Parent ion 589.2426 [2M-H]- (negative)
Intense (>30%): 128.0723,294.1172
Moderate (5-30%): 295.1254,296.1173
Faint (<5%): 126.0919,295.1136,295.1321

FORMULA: C15H21NO3S
SMILES: Cc1ccc(CCCC(=O)N2CCCCC2C(=O)O)s1
INSTRUMENT: Bruker timsTOF Pro 2
COLLISION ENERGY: 20/40/60 eV combined
CCS: 238.2
